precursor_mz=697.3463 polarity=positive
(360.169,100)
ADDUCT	[2M+Na]+
FORMULA	C20H23N3O2
FRAGMENTS	360.169 C20H23N3NaO2+
INSTRUMENT	Bruker timsTOF Pro 2
COLLISION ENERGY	20/40/60 eV combined
CCS	262.9
